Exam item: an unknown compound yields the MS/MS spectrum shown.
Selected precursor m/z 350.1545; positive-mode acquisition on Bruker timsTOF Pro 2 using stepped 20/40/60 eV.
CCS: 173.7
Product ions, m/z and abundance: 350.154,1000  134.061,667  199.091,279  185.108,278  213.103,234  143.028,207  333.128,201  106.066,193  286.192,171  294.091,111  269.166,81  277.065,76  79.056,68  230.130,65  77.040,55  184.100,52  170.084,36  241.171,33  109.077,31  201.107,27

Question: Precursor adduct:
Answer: [M+H]+
Question: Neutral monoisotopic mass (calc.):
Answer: 349.1460
Question: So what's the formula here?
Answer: C17H23N3O3S
Question: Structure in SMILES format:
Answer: Cc1nc(S(=O)(=O)Cc2cccc(C(N)=O)c2)n(CC(C)C)c1C
Question: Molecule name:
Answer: 3-({[4,5-dimethyl-1-(2-methylpropyl)-1H-imidazol-2-yl]sulfonyl}methyl)benzamide
